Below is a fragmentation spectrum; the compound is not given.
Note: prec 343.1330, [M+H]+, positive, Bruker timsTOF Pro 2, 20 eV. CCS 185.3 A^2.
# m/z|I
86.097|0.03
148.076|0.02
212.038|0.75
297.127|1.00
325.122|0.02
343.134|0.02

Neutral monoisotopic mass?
342.1249
Which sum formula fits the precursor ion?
C15H23N2O5S+
Label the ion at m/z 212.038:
C9H10NO3S+
Which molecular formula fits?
C15H22N2O5S
Double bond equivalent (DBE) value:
6
Key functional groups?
carboxylic acid; amide; sulfonamide; benzene ring
Enter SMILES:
CN(C)S(=O)(=O)c1ccc(C(=O)NC(C(=O)O)C(C)(C)C)cc1
